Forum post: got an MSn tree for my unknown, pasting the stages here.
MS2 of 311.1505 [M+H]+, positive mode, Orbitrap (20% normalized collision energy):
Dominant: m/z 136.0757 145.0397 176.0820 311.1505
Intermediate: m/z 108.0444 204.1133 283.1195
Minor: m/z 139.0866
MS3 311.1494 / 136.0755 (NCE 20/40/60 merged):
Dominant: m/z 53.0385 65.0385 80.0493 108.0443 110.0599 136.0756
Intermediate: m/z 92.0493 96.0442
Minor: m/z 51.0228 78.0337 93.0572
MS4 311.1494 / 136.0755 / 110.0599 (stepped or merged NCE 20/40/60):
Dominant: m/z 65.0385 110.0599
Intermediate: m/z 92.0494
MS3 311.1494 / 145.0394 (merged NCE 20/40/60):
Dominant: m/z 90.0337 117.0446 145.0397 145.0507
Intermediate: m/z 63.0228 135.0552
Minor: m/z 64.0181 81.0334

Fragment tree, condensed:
C17H19N4O2+, minus C9H9N3O gives C8H10NO+, minus C2H2 gives C6H8NO+
C17H19N4O2+, minus C9H14N2O gives C8H5N2O+
Formula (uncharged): C17H18N4O2. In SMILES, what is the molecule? CCOc1ncccc1CN(C)C(=O)c1ccc2nc[nH]c2c1. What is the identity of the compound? N-[(2-ETHOXYPYRIDIN-3-YL)METHYL]-N-METHYL-1H-1,3-BENZODIAZOLE-5-CARBOXAMIDE.
